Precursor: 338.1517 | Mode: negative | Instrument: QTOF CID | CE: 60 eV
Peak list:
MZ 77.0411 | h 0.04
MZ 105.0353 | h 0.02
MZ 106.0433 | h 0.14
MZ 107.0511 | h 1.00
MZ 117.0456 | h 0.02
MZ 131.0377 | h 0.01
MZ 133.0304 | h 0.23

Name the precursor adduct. [M-H]-. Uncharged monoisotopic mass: 339.1583. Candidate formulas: C19H21N3O3 (+2.0 ppm), C9H19F6N7 (-4.8 ppm), C9H25N9OS2 (-9.9 ppm); 45 CHNOPSFCl formulas within 10 ppm. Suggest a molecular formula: C19H21N3O3. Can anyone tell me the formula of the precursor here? C19H20N3O3-. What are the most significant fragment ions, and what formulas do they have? 133.0304 C8H5O2-; 107.0511 C7H7O-; 77.0411 C6H5-. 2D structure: NC(=O)c1ccccc1N1CCC(NC(=O)Cc2ccccc2O)C1.
